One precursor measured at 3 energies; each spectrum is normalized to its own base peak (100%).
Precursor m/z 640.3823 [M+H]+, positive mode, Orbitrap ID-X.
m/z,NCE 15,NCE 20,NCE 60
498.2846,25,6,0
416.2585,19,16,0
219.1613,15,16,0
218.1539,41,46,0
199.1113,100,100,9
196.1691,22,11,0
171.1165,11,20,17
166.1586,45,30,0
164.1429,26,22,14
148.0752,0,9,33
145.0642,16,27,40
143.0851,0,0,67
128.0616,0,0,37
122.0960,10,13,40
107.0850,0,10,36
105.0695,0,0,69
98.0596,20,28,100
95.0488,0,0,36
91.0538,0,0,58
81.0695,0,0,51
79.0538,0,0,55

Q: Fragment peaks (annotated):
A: 498.2846 C29H40NO6+, 219.1613 C14H21NO+, 218.1539 C14H20NO+, 196.1691 C12H22NO+, 166.1586 C11H20N+, 164.1429 C11H18N+, 148.0752 C9H10NO+, 143.0851 C11H11+
Q: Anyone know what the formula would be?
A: C37H53NO8
Q: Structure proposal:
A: CON=C1CC2(CC3CC(CC=C(C)CC(C)C=CC=C4COC5C(O)C(C)=CC(C(=O)O3)C45O)O2)OC(C(C)=CC(C)C)C1C
Q: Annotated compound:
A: Moxidectin
